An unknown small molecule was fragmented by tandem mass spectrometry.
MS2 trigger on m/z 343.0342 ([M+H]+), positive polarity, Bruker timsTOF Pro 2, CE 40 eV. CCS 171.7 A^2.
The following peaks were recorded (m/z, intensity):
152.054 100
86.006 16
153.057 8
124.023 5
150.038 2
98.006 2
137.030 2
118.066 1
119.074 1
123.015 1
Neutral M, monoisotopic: 342.0263. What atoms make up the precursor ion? C14H16ClN2O2S2+. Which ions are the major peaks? 152.054 C8H10NS+, 124.023 C6H6NS+, 86.006 C3H4NS+. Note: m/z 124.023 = C6H6NS+. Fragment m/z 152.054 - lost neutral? C6H6ClNO2S. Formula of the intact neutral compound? C14H15ClN2O2S2. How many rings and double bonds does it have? 8. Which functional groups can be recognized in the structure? sulfonamide, benzene ring, thiazole, aryl chloride. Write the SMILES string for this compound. O=S(=O)(NC1(c2nccs2)CCCC1)c1ccc(Cl)cc1.
